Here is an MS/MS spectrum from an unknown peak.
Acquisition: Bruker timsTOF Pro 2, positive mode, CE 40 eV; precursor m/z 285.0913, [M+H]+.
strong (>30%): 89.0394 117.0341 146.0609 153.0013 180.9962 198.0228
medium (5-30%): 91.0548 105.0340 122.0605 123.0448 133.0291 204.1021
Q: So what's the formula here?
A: C12H16N2O4S
Q: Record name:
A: 3-(3-hydroxy-3-methylazetidine-1-carbonyl)-2-methylbenzene-1-sulfonamide
Q: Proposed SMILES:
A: Cc1c(C(=O)N2CC(C)(O)C2)cccc1S(N)(=O)=O
